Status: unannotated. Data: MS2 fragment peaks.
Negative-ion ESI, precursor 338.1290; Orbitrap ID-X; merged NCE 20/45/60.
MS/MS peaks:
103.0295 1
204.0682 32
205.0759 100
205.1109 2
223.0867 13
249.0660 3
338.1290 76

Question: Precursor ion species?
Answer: [M-H]-
Question: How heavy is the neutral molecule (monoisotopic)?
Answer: 339.1372
Question: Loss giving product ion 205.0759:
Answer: C8H7NO
Question: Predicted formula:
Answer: C22H17N3O
Question: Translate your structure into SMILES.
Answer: Cc1cccc(NC(=O)c2cc(-c3ccncc3)nc3ccccc23)c1
